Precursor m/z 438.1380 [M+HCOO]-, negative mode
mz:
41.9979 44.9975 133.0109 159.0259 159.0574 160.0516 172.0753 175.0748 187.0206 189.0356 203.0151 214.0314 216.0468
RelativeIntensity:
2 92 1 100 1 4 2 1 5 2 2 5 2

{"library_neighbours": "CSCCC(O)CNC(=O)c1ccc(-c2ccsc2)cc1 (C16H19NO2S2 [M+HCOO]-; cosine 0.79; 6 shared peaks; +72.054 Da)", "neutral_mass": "393.1399", "formula": "C23H23NO3S", "groups": "amide, alcohol, methoxy, benzene ring, thiophene", "name": "N-[(1-hydroxy-6-methoxy-1,2,3,4-tetrahydronaphthalen-1-yl)methyl]-4-(thiophen-3-yl)benzamide", "smiles": "COc1ccc2c(c1)CCCC2(O)CNC(=O)c1ccc(-c2ccsc2)cc1", "instrument": "Orbitrap ID-X", "collision_energy": "NCE 60%"}
